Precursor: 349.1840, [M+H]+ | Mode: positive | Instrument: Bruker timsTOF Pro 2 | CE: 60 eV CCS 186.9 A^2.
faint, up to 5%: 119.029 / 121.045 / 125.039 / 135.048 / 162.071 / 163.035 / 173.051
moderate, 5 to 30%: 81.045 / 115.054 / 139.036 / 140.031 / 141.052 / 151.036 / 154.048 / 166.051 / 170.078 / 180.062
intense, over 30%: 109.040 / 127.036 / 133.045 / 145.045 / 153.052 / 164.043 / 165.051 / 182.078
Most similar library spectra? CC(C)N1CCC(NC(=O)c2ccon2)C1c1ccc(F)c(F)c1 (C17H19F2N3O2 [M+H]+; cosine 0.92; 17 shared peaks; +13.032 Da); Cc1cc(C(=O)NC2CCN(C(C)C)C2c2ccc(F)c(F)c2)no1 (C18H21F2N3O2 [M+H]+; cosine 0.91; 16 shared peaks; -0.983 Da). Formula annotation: C18H22F2N4O. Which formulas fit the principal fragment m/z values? 153.052 C9H7F2+; 145.045 C10H6F+; 109.040 C5H5N2O+. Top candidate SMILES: Cc1nc(C(=O)NC2CCN(C(C)C)C2c2ccc(F)c(F)c2)c[nH]1.
